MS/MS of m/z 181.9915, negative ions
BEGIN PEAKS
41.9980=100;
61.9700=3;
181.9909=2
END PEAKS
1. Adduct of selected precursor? [M-H]-
2. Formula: C7H5NO3S
3. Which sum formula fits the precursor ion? C7H4NO3S-
4. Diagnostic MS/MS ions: 41.9980 = cyanate
5. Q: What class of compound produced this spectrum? Benzothiazoles
6. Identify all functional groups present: lactam, sulfonamide, benzene ring
7. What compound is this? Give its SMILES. O=C1NS(=O)(=O)c2ccccc21
8. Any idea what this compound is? saccharin
9. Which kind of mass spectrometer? Orbitrap ID-X
10. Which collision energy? NCE 60
